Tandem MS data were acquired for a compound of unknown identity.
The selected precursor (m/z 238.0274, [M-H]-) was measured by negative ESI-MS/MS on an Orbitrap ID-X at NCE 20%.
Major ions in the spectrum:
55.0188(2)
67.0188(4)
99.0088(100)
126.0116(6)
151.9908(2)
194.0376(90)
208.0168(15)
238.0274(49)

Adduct [M-H]- -> M = 238.0274 + 1.0073 = 239.0347 Da
Of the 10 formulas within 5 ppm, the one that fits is C11H10ClNO3 (-1.0 ppm, RDBE 7).
Explained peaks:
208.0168 C10H7ClNO2-, loss of formaldehyde (CH2O)
194.0376 C10H9ClNO-, loss of carbon dioxide (CO2)
126.0116 C6H5ClN-, loss of C5H4O3
99.0088 C4H3O3-, loss of C7H6ClN
67.0188 C4H3O-, loss of C7H6ClNO2
What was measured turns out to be O=C(O)C1CC(=O)N(c2ccc(Cl)cc2)C1, i.e. C11H10ClNO3.
